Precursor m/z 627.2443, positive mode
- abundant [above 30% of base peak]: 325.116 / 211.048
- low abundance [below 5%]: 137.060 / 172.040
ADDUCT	[2M+Na]+
NEUTRAL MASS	302.1267
FORMULA	C16H18N2O4
FRAGMENTS	325.116 C16H18N2NaO4+; 211.048 C10H8N2NaO2+
NAME	4-methyl-4-[(1-oxo-1,2-dihydroisoquinolin-3-yl)formamido]pentanoic acid
SMILES	CC(C)(CCC(=O)O)NC(=O)c1cc2ccccc2c(=O)[nH]1
INSTRUMENT	Bruker timsTOF Pro 2
COLLISION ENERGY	60 eV
CCS	234.3
